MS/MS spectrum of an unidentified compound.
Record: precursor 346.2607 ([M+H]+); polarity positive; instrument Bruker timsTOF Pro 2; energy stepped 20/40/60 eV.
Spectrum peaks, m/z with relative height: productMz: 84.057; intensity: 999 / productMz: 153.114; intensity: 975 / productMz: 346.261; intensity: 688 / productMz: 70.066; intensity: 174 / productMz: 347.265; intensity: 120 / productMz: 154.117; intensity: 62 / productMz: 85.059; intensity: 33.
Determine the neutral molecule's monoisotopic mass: 345.2529. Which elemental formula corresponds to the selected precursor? C19H32N5O+. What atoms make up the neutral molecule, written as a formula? C19H31N5O. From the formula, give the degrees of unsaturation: 7. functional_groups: urea; pyrrolidine. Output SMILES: Cn1cnnc1C1CCCN1C(=O)NC1CCC2(CCCCC2)CC1. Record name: 2-(4-methyl-4H-1,2,4-triazol-3-yl)-N-{spiro[5.5]undecan-3-yl}pyrrolidine-1-carboxamide.
